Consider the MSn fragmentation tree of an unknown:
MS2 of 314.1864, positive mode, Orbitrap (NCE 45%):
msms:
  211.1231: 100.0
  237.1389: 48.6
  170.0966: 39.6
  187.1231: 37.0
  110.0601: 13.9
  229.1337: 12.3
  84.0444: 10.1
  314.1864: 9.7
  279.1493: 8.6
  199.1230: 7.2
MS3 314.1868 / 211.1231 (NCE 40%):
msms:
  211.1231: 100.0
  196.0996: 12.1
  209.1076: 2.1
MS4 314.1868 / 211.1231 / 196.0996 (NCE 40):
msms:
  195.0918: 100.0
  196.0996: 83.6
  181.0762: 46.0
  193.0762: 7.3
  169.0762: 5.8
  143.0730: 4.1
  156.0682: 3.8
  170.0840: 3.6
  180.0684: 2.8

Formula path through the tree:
C18H24N3O2+, minus C4H9NO2 gives C14H15N2+, minus CH3 gives C13H12N2+
1. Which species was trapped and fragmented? [M+H]+
2. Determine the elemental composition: C18H23N3O2
3. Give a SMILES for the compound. Cc1cc(C)c2ccnc(N3CC(O)C(CC(N)=O)C3)c2c1C
